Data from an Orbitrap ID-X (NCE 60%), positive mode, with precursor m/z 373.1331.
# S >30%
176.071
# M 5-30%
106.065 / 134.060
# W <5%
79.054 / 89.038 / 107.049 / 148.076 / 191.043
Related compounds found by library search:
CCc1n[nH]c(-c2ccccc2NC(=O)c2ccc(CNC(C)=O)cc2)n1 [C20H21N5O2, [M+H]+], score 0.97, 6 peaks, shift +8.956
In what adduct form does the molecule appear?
[M+H]+
So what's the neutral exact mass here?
372.1256
Predicted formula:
C18H20N4O3S
Which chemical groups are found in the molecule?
amide; benzene ring; pyrrolidine; thiazole
Structure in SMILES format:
CC(=O)NCc1ccc(C(=O)N2CCCC2C(=O)Nc2nccs2)cc1
